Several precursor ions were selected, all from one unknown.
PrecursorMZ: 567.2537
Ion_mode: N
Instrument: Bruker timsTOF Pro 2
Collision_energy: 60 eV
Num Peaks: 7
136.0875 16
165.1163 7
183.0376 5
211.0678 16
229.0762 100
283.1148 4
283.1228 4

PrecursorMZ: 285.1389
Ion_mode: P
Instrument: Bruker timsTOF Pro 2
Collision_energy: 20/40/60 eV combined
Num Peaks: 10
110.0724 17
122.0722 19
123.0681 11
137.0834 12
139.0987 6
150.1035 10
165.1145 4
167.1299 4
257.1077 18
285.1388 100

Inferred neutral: 284.1305 from 567.2537 as [2M-H]-, 284.1316 from 285.1389 as [M+H]+
{"formula": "C12H20N4O2S", "fragments": "from the [2M-H]- precursor, 283.1228 C12H19N4O2S-, 229.0762 C8H13N4O2S-, 136.0875 C7H10N3-", "smiles": "C=CCCS(=O)(=O)NCc1nnc(C2CCC2)n1C"}
